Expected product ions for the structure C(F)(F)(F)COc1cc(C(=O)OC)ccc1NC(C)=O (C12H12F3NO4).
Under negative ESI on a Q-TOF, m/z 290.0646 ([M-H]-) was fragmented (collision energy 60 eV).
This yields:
LARGE, above 30% of base peak | 101.027 [C7H3N-]	106.030	133.016
MEDIUM, 5-30% | 91.019	129.021	130.029 [C8H4NO-]	149.028
Collision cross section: 160.4
